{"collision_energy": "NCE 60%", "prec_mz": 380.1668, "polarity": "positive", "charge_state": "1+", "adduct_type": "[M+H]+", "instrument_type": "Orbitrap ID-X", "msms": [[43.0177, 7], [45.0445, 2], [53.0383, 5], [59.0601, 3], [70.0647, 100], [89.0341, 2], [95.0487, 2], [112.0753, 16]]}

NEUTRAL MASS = 379.1591
PRECURSOR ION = C14H26N3O9+
FRAGMENTS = 112.0753 C6H10NO+; 70.0647 C4H8N+; 59.0601 C2H7N2+; 53.0383 C4H5+; 43.0177 C2H3O+
FORMULA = C14H25N3O9
RDBE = 4
CLASS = Carbohydrates and carbohydrate conjugates
GROUPS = carboxylic acid; alcohol; primary amine
SMILES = CC1OC(OC2C(O)C(O)C(O)C(O)C2O)C(N)CC1N=C(N)C(=O)O
NAME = Kasuminl
MAIN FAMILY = Streptomycetaceae
